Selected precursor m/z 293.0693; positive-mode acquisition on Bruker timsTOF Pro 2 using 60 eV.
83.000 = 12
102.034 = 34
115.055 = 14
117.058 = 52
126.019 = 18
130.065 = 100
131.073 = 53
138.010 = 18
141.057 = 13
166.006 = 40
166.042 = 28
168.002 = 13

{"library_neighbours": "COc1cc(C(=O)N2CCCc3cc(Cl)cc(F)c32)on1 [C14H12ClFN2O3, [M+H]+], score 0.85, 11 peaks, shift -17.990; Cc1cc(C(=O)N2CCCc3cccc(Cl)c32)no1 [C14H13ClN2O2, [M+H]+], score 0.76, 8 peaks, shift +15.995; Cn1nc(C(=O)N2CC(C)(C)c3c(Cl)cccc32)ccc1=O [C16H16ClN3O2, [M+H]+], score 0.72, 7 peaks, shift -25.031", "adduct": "[M+H]+", "formula": "C14H13ClN2O3", "fragments": "166.006 C8H5ClNO+, 131.073 C9H9N+, 130.065 C9H8N+, 117.058 C8H7N+, 102.034 C7H4N+", "smiles": "COc1cc(C(=O)N2CCCc3cccc(Cl)c32)on1"}
